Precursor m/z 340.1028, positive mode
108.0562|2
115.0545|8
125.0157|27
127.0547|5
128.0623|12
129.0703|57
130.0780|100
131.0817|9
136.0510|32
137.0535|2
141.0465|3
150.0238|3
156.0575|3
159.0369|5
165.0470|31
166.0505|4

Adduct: [M+H]+
Formula: C16H16ClF2N3O
Fragments: 136.0510 C6H6N3O+, 130.0780 C5H9FN3+, 129.0703 C10H9+
Smiles: Cn1cc(C(=O)NC2CC(c3ccccc3Cl)C2)c(C(F)F)n1
Name: 3-(difluoromethyl)-1-methyl-N-[(1r,3r)-3-(2-chlorophenyl)cyclobutyl]-1H-pyrazole-4-carboxamide
Instrument: Bruker timsTOF Pro 2
Collision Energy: 40 eV
Ccs: 253.2
